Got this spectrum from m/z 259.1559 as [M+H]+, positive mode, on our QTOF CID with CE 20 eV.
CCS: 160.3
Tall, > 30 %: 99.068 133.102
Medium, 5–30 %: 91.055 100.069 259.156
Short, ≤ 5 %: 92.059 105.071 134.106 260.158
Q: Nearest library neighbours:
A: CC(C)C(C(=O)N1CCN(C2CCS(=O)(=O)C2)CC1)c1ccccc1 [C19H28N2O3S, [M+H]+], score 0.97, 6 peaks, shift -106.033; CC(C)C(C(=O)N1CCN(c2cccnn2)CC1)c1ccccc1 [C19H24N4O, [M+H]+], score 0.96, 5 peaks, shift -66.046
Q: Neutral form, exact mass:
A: 258.1481
Q: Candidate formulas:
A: C6H20ClFN8 (+1.1 ppm), C14H18N4O (+2.2 ppm), C11H19FN4O2 (-2.2 ppm), C13H23ClN2O (-4.9 ppm); 10 CHNOPSFCl formulas within 10 ppm
Q: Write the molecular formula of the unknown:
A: C14H18N4O
Q: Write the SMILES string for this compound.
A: c1(NC(=O)C(c2ccccc2)C(C)C)nncn1C
